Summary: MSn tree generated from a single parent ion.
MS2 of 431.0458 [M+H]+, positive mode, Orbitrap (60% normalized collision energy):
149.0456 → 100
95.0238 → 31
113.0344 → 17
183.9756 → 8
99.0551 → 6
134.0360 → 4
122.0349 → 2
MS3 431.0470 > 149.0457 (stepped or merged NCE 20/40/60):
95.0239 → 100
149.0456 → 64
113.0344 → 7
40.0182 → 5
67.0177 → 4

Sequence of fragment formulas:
C17H16BrN6O3+ -(C11H11BrN2O2)-> C6H5N4O+
Formula	C17H15BrN6O3
Smiles	O=C1NCCN(C(=O)Cn2ncn3nccc3c2=O)C1c1ccccc1Br
